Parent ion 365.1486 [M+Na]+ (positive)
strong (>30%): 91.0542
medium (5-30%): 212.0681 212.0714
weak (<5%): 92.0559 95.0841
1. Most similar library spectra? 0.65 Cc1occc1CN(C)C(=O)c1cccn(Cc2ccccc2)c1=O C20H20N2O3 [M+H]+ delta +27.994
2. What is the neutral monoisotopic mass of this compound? 342.1580
3. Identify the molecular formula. C19H22N2O4
4. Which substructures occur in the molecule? carboxylic acid; amide; benzene ring; pyridine
5. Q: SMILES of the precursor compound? CC(C)N(CCC(=O)O)C(=O)c1ccc(OCc2ccccc2)nc1
6. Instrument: Bruker timsTOF Pro 2
7. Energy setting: 40 eV
8. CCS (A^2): 201.4
